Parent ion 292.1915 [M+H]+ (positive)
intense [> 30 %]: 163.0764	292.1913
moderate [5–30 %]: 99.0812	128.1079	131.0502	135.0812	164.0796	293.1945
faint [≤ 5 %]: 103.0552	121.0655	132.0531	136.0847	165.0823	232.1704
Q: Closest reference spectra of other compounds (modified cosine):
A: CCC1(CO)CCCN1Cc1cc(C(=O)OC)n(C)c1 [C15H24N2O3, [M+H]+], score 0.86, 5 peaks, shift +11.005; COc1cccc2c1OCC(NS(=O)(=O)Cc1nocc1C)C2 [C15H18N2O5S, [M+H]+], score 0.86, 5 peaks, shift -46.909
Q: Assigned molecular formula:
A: C17H25NO3
Q: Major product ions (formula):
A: 163.0764 C10H11O2+; 135.0812 C9H11O+; 131.0502 C9H7O+
Q: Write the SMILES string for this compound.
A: C1(CN(C)C(C(=O)OC)c2ccccc2C)CCOCC1
Q: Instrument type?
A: Bruker timsTOF Pro 2
Q: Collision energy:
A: 20 eV
Q: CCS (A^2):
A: 169.7
